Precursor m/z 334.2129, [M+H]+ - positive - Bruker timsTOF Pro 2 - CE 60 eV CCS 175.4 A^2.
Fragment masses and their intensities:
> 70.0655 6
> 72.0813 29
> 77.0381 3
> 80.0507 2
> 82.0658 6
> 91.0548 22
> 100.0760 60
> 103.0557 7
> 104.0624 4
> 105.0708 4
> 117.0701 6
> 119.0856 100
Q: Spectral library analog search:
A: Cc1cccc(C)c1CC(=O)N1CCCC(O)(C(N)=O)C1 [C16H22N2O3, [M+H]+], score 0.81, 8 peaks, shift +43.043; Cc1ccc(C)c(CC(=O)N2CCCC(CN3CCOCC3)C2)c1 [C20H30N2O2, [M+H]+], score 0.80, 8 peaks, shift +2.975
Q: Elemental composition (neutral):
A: C18H27N3O3
Q: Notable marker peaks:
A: 100.0760 = methylene-morpholinium; 91.0548 = benzyl/tropylium; 77.0381 = phenyl
Q: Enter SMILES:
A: c1c(C)cc(C)cc1CC(C)NC(=O)N1CC(C)OC(C(N)=O)C1
Q: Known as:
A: (6R)-N4-[1-(3,5-dimethylphenyl)propan-2-yl]-6-methylmorpholine-2,4-dicarboxamide
